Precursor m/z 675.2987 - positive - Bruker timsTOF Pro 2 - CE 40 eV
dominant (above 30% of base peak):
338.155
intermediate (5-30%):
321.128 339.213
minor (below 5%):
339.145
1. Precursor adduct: [2M+H]+
2. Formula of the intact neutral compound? C16H23N3O3S
3. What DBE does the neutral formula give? 7
